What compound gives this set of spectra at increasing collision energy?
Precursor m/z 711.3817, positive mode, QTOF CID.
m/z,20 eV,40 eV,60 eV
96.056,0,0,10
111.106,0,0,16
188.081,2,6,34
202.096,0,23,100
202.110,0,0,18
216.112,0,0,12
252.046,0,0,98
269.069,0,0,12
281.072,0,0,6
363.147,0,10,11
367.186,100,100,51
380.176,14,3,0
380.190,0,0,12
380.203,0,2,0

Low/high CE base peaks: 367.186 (C17H24N6NaO2+) / 202.096 (C11H12N3O+).
PRECURSOR_TYPE:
[2M+Na]+
Which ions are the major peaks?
367.186 C17H24N6NaO2+, 216.112 C12H14N3O+, 202.096 C11H12N3O+, 188.081 C8H11N3NaO+
Molecular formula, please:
C17H24N6O2
Enter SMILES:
CC(C)(C)n1nccc1NC(=O)NC1(c2ncccn2)CCOCC1
